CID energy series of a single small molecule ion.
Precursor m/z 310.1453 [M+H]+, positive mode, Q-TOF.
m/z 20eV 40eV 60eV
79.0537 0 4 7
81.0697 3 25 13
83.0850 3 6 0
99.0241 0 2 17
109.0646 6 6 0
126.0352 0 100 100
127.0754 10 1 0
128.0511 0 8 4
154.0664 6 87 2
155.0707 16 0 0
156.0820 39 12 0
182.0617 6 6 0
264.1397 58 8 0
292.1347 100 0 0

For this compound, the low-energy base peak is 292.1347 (C16H19FNO3+) and the high-energy base peak is 126.0352 (C6H5FNO+).
FORMULA	C16H20FNO4
SMILES	C1CCC(C(=O)O)CC1C(=O)Nc1ccc(OCC)cc1F
NAME	3-[(4-ethoxy-2-fluorophenyl)carbamoyl]cyclohexane-1-carboxylic acid
